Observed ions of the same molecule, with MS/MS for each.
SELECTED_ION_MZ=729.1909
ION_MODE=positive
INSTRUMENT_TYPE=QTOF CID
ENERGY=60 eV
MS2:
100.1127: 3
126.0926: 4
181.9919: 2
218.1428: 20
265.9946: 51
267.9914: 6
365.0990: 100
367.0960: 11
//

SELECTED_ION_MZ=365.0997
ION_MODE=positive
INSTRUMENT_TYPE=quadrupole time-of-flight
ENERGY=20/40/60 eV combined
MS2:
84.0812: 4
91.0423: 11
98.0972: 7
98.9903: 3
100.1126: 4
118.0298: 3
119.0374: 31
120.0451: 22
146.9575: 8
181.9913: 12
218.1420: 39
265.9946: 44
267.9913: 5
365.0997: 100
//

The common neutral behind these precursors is 364.0918 from 729.1909 as [2M+H]+; 364.0924 from 365.0997 as [M+H]+.
formula	C17H20N2O3S2
fragments	from the [2M+H]+ precursor, 365.0990 C17H21N2O3S2+, 265.9946 C11H8NO3S2+, 218.1428 C13H18N2O+, 126.0926 C7H12NO+
smiles	CC1CCCN(C(=O)c2ccc(NS(=O)(=O)c3cccs3)cc2)C1
